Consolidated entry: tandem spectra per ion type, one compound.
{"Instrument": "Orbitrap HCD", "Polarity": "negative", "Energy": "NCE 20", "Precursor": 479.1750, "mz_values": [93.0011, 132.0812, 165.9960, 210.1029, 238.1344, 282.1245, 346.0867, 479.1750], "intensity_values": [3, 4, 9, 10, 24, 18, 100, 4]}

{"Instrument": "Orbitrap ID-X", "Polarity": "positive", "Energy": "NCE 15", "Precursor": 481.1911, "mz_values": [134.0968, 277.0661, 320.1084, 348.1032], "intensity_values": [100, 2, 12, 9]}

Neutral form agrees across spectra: 480.1823 from 479.1750 as [M-H]-, 480.1838 from 481.1911 as [M+H]+.
Formula: C25H28N4O4S. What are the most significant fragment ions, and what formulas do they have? from the [M+H]+ precursor, 134.0968 C9H12N+. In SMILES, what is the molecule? CC(NC(=O)C1CCN(S(=O)(=O)c2ccc(C#N)cc2)CC1)C(=O)N1CCCc2ccccc21. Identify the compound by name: 1-(4-CYANOBENZENESULFONYL)-N-[1-OXO-1-(1,2,3,4-TETRAHYDROQUINOLIN-1-YL)PROPAN-2-YL]PIPERIDINE-4-CARBOXAMIDE.
